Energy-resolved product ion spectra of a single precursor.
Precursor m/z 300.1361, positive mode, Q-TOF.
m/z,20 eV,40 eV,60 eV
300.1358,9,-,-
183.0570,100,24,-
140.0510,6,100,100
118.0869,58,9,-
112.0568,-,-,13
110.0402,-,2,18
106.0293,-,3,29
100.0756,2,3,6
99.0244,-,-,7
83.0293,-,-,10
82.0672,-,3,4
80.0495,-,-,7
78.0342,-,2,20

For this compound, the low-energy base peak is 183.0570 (C8H8FN2O2+) and the high-energy base peak is 140.0510 (C7H7FNO+).
Precursor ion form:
[M+H]+
Which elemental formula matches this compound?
C13H18FN3O4
Compound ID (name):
(2S,4R)-N-[(3-fluoro-4-methoxypyridin-2-yl)methyl]-4-hydroxy-2-(hydroxymethyl)pyrrolidine-1-carboxamide
Structure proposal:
c1cnc(CNC(=O)N2CC(O)CC2CO)c(F)c1OC
